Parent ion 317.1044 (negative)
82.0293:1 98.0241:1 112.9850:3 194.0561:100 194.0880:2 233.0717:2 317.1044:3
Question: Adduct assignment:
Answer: [M-H]-
Question: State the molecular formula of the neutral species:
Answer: C15H15FN4O3
Question: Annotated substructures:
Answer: amide, lactam, benzene ring, aryl fluoride
Question: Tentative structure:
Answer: Cc1noc(CNC(=O)C2CC(=O)N(c3ccc(F)cc3)C2)n1
Question: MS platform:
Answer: Orbitrap ID-X
Question: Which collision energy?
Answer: NCE 15%
